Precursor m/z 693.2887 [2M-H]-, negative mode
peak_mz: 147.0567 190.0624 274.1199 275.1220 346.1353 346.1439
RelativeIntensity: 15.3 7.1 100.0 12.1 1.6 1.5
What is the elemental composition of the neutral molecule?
C17H21N3O5
The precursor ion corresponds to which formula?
C34H41N6O10-
What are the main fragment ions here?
274.1199 C14H16N3O3-; 190.0624 C9H8N3O2-; 147.0567 C8H7N2O-
Predicted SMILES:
O=C(O)CCN(CC1CCCO1)C(=O)c1ccc2[nH]c(=O)n(C)c2c1
Name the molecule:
3-[1-(3-methyl-2-oxo-2,3-dihydro-1H-1,3-benzodiazol-5-yl)-N-[(oxolan-2-yl)methyl]formamido]propanoic acid
Instrument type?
Bruker timsTOF Pro 2
CE:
60 eV
Collision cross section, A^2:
249.7
